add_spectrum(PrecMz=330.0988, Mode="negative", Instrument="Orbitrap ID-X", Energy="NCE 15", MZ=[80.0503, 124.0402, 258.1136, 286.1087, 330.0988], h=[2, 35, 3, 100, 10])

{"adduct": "[M-H]-", "formula": "C17H17NO6", "smiles": "COc1cccc2c1OCC(NC(=O)c1cc(C)c(C(=O)O)o1)C2"}
